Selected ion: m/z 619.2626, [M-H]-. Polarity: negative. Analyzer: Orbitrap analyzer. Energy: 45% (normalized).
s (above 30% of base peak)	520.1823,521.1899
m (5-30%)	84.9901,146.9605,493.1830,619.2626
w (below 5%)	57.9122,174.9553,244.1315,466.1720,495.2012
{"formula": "C33H35F3N6O3", "fragments": "84.9901 CF3O-", "class": "Organoheterocyclic compounds / Benzimidazoles", "smiles": "CC(C)CCNC(=O)c1ccc2c(c1)nc(Nc1n[nH]c3ccc(-c4ccccc4OC(F)(F)F)cc13)n2C1CCC(O)CC1", "name": "IRAK inhibitor 4"}
